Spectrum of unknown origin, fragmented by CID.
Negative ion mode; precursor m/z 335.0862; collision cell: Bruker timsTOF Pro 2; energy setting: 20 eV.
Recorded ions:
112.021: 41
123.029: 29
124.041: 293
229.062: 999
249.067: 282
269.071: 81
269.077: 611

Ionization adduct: [M+HCOO]-. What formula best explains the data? C12H13F3N2O3. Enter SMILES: Cc1cc(C(=O)N2CC(C(N)=O)C(C(F)(F)F)C2)co1.
